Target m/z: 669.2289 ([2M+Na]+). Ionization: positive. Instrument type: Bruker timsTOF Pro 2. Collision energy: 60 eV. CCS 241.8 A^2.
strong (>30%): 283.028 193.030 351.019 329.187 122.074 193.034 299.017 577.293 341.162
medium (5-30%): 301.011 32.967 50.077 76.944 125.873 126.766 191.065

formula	C14H15F2N5O2
groups	amide, benzene ring, aryl fluoride
smiles	N1(C(=O)Cn2nnnc2C(C)C)CCOc2c(F)ccc(F)c21
